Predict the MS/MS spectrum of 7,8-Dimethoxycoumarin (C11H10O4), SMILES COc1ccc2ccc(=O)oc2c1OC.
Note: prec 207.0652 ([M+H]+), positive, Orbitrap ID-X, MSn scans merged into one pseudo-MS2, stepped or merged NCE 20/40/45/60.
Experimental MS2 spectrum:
65.0385 88
77.0385 86
79.0541 63
89.0385 219
90.0463 100
91.0541 92
95.0490 55
107.0490 303
118.0411 197
146.0360 142
149.0231 122
163.0388 527
164.0466 81
191.0338 221
192.0416 294
207.0650 999
